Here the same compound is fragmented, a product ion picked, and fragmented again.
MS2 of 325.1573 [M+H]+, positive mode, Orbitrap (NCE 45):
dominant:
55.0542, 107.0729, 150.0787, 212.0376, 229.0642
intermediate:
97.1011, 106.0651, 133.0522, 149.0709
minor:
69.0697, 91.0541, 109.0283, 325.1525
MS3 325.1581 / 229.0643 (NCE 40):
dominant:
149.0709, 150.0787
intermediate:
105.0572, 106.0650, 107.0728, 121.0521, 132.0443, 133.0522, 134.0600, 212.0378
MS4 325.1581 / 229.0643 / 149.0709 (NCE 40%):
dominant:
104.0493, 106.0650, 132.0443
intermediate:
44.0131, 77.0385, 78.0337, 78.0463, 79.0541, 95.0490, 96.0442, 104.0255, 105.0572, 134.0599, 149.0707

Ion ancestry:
C16H25N2O3S+, minus C7H12 gives C9H13N2O3S+, minus CH4O2S gives C8H9N2O+
FORMULA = C16H24N2O3S
SMILES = CN(c1ccc(C(=O)NC2CCCCCC2)cc1)S(C)(=O)=O
NAME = N-cycloheptyl-4-[methyl(methylsulfonyl)amino]benzamide
